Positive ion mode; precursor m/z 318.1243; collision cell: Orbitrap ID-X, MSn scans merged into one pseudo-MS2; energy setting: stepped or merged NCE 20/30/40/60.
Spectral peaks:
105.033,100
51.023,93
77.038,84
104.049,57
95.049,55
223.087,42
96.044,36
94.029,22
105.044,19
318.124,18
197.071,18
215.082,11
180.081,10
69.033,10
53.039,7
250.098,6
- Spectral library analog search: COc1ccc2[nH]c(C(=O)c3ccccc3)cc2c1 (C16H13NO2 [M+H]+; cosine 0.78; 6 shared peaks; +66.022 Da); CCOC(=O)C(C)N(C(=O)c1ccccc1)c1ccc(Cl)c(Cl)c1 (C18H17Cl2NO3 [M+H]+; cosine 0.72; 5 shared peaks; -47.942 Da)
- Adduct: [M+H]+
- Which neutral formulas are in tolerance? C8H20FN5O5S (+0.3 ppm), C16H16FN3O3 (-1.7 ppm), C19H15N3O2 (+1.9 ppm), C11H19N5O4S (+3.9 ppm); 28 CHNOPSFCl formulas within 5 ppm
- Chemical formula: C19H15N3O2
- Key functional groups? amide, benzene ring, furan
- Propose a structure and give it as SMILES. O=C(NN=C(N=Cc1ccco1)c1ccccc1)c1ccccc1
